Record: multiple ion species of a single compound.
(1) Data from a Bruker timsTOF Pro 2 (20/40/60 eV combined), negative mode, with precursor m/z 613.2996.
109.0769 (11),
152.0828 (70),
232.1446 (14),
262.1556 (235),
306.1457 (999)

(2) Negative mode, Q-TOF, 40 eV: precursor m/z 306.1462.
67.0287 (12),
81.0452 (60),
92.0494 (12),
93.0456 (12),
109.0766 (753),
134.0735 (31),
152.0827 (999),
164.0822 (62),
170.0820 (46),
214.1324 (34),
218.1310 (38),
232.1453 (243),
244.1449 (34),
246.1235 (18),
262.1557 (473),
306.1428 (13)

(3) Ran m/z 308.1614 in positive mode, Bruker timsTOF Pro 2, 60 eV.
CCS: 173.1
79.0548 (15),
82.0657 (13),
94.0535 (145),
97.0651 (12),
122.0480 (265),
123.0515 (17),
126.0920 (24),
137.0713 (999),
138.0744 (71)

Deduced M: 307.1534 from 613.2996 as [2M-H]-, 307.1535 from 306.1462 as [M-H]-, 307.1541 from 308.1614 as [M+H]+.
Question: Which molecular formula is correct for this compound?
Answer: C15H21N3O4
Question: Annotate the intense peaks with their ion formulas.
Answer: from the [2M-H]- precursor, 306.1457 C15H20N3O4-, 262.1556 C14H20N3O2-, 152.0828 C7H10N3O-
Question: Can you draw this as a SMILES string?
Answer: CC(C)c1cc(C(=O)N2CC3COCCC3(C(=O)O)C2)n[nH]1
